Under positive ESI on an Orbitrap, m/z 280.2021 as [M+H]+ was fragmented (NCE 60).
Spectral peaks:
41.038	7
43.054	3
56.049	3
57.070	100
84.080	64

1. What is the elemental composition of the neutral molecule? C15H25N3O2
2. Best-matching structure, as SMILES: C1CCC(c2ncon2)N(C(=O)C(CCC)C(C)C)C1
